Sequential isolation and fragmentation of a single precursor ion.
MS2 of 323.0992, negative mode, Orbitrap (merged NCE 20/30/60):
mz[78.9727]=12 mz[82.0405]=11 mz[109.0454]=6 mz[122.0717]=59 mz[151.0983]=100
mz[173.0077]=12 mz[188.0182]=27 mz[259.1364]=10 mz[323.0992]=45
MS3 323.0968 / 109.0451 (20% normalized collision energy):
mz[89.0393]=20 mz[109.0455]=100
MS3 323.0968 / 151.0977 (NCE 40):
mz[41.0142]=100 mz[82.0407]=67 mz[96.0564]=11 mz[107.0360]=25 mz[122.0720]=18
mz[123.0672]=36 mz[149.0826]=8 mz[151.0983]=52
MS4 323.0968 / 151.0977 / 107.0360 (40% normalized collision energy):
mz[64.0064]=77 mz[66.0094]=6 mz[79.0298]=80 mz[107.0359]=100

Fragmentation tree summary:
C14H16FN4O2S-, minus C7H10N4O2S gives C7H6F-
- What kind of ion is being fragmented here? [M-H]-
- State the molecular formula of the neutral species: C14H17FN4O2S
- Compound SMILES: Cc1nc(C2CCCN2S(=O)(=O)Cc2cccc(F)c2)n[nH]1
- What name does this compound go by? 3-{1-[(3-FLUOROPHENYL)METHANESULFONYL]PYRROLIDIN-2-YL}-5-METHYL-4H-1,2,4-TRIAZOLE
